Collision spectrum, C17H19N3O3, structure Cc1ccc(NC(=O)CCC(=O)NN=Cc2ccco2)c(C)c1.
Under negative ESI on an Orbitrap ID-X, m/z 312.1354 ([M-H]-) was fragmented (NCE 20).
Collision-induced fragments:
[81.0339, 4.2];[81.0451, 7.4];[109.0400, 66.6];[191.0452, 7.8];[202.0862, 100.0]
